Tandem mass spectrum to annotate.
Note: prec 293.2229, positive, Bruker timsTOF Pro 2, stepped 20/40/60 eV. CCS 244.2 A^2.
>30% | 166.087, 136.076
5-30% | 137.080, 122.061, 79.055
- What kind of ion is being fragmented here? [M+H]+
- So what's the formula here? C17H28N2O2
- Which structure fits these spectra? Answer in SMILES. COC(=O)c1cc(CNC2(C)CCC(C)CC2)n(C)c1C
